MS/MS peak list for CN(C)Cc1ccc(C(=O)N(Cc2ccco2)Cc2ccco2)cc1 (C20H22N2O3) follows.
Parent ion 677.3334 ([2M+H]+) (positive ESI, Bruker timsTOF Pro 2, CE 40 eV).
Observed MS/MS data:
81.035:30 122.024:124 157.065:40 171.082:36 176.070:22 199.076:67 212.071:65 266.120:21 294.113:218 339.171:999
CCS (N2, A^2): 262.8
